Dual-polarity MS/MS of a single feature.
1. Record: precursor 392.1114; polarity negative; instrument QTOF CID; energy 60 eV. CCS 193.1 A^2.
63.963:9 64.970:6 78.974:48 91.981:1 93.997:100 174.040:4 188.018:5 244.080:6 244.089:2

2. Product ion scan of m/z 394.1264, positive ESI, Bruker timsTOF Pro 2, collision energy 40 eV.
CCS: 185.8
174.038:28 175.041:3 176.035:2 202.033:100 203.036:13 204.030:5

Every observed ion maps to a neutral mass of 393.1187 from 392.1114 as [M-H]-, 393.1191 from 394.1264 as [M+H]+.
formula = C18H23N3O3S2
fragments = from the [M+H]+ precursor, 202.033 C11H8NOS+; 174.038 C10H8NS+
smiles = c1sc(C)nc1-c1cccc(C(=O)N2CCC(CNS(C)(=O)=O)CC2)c1
